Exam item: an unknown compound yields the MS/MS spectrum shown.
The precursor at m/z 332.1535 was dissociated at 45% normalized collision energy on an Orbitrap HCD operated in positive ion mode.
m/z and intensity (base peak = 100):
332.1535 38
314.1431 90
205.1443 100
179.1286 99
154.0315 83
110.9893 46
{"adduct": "[M+H]+", "formula": "C16H21N5OS", "smiles": "Cc1nc(NCCNC(=O)c2cccs2)cc(N2CCCC2)n1"}
